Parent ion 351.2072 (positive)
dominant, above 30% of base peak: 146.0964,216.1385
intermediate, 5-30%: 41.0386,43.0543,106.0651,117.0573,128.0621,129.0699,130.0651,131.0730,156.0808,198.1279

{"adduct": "[M+H]+", "neutral_mass": "350.1994", "candidate_formulas": "C15H26N8S (-0.5 ppm), C14H28ClFN6O (+0.6 ppm), C22H26N2O2 (+1.4 ppm), C14H30N4O4S (+3.3 ppm), C21H31ClO2 (-3.8 ppm); 16 CHNOPSFCl formulas within 5 ppm", "formula": "C22H26N2O2", "precursor_ion": "C22H27N2O2+", "fragments": "216.1385 C14H18NO+, 198.1279 C14H16N+, 156.0808 C11H10N+, 146.0964 C10H12N+, 131.0730 C9H9N+, 130.0651 C9H8N+, 129.0699 C10H9+, 43.0543 C3H7+", "rdbe": "11", "groups": "amide; benzene ring", "name": "N-[2-methyl-1-(2-methylpropanoyl)-3,4-dihydro-2H-quinolin-4-yl]-N-phenylacetamide", "smiles": "CC(=O)N(c1ccccc1)C1CC(C)N(C(=O)C(C)C)c2ccccc21", "instrument": "Orbitrap ID-X, MSn scans merged into one pseudo-MS2", "collision_energy": "merged NCE 15/20/40/60"}
